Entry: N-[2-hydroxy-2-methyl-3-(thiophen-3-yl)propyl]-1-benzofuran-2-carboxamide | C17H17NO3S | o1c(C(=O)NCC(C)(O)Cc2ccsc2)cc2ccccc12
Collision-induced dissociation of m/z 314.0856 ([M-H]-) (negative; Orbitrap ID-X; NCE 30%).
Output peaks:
Masse 41.9980 Int. 0.37 (CNO-)
Masse 70.0293 Int. 0.10 (C3H4NO-)
Masse 97.0114 Int. 0.06 (C5H5S-)
Masse 98.0243 Int. 1.00 (C4H4NO2-)
Masse 117.0342 Int. 0.29 (C8H5O-)
Masse 174.0558 Int. 0.03 (C10H8NO2-)
Masse 178.0327 Int. 0.02 (C9H8NOS-)
Masse 196.0443 Int. 0.04 (C9H10NO2S-)
Masse 216.0665 Int. 0.98 (C12H10NO3-)
Masse 314.0870 Int. 0.03 (C17H16NO3S-)
